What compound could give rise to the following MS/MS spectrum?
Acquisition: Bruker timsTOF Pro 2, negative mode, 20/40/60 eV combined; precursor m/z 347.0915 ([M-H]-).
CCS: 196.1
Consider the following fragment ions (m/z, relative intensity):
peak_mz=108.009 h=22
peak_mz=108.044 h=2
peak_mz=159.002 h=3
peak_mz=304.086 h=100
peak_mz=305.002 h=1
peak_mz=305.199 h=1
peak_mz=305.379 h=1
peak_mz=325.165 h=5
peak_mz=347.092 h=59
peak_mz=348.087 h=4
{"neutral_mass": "348.0989", "precursor_ion": "C16H16ClN4O3-", "fragments": "108.009 C5H2NO2-", "formula": "C16H17ClN4O3", "rdbe": "10", "groups": "amide, aniline nitrogen, benzene ring, piperazine, pyrimidine, aryl chloride", "smiles": "O=C(Cn1ccc(=O)[nH]c1=O)N1CCN(c2cccc(Cl)c2)CC1"}
